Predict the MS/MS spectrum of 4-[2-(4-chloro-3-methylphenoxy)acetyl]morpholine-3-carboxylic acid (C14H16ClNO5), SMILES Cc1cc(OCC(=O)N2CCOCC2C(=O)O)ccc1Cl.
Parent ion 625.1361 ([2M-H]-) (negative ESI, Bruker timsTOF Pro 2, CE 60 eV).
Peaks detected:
<masses>141.0109 155.0277 181.0065 199.0168</masses>
<heights>100 5 11 96</heights>
<ann>"C7H6ClO-" "C8H8ClO-" "C9H6ClO2-" ""</ann>
CCS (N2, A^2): 237.3
